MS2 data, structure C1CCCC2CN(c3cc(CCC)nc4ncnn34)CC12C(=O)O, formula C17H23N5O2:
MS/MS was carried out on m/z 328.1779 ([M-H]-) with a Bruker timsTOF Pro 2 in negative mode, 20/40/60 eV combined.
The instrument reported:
INTENSE (30-100%): [284.188]
MODERATE (5-30%): [328.178; 188.095; 189.102; 176.094]
FAINT (0-5%): [161.084]
